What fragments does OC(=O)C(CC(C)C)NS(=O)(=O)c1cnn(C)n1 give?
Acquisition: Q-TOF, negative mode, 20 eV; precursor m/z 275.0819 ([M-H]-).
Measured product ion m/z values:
up to 5%: 79.9808
5 to 30%: 82.0400
over 30%: 161.0143	146.0028	275.0818
